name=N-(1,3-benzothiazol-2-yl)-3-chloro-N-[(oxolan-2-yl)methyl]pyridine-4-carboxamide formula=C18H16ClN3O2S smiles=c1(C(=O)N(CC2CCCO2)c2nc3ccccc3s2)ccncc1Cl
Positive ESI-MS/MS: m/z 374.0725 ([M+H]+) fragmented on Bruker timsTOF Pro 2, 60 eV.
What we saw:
| m/z | rel. int. | ion |
|---|---|---|
| 84.984 | 349 |  |
| 111.995 | 870 | C5H3ClN+ |
| 114.011 | 347 | C5H5ClN+ |
| 139.990 | 392 | C6H3ClNO+ |
| 183.056 | 239 | C11H7N2O+ |
| 195.056 | 238 |  |
| 227.028 | 631 | C12H7N2OS+ |
| 254.039 | 999 | C13H8N3OS+ |
